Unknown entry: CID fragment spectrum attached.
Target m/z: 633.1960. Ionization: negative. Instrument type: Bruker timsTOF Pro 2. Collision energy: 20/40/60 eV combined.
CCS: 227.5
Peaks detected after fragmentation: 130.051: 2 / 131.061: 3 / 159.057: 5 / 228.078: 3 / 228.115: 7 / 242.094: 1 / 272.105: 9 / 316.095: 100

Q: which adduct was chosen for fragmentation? [2M-H]-
Anyone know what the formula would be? C15H15N3O5
Structure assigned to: 4-{8-methyl-4-oxo-4H-pyrido[1,2-a]pyrimidine-3-carbonyl}morpholine-2-carboxylic acid
Proposed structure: O=c1c(C(=O)N2CCOC(C(=O)O)C2)cnc2cc(C)ccn12
